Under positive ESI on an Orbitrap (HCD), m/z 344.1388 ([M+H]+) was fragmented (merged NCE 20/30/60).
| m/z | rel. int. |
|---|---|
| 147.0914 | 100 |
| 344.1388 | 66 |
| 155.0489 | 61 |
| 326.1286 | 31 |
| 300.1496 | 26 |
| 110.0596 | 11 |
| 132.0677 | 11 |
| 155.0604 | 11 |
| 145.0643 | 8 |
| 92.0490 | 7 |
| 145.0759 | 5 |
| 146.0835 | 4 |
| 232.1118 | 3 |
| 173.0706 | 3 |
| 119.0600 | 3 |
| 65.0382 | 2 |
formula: C21H17N3O2
smiles: Cc1nc2cccc(C)n2c(=O)c1NC(=O)c1ccc2ccccc2c1
